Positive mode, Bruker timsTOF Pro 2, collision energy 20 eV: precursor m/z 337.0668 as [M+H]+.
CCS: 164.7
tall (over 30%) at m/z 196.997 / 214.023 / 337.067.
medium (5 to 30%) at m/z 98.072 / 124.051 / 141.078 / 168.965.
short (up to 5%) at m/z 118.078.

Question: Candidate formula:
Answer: C14H17BrN4O
Question: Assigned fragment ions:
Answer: 214.023 C9H13BrN+; 196.997 C9H10Br+; 168.965 C7H6Br+; 141.078 C5H9N4O+; 124.051 C5H6N3O+
Question: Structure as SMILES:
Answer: CC(CNC(=O)Nc1ccn(C)n1)c1ccc(Br)cc1
